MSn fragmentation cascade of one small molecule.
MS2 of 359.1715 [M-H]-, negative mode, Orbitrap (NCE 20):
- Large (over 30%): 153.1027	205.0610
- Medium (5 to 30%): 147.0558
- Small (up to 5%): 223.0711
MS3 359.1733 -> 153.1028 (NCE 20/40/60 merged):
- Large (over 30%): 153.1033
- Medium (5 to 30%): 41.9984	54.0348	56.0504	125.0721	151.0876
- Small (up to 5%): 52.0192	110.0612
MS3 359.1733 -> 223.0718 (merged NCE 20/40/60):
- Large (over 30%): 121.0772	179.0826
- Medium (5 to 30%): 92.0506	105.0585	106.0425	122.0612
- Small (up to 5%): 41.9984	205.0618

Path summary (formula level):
C18H23N4O4- -(C10H10N2O3)-> C8H13N2O-
- Give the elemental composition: C18H24N4O4
- What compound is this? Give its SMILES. C1(NC(=O)C2CCCN2C(=O)NCc2cccc(OCC(N)=O)c2)CC1
